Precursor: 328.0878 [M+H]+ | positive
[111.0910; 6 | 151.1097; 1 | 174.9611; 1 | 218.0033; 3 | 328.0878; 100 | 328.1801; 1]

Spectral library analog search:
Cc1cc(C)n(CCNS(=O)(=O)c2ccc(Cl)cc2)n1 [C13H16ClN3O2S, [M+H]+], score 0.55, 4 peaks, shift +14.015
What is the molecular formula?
C14H18ClN3O2S
Which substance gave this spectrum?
[(4-chlorophenyl)sulfonyl][2-(3,4,5-trimethylpyrazolyl)ethyl]amine
Report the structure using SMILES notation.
Cc1nn(CCNS(=O)(=O)c2ccc(Cl)cc2)c(C)c1C
Instrument:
Orbitrap ID-X
Which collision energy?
20% (normalized)
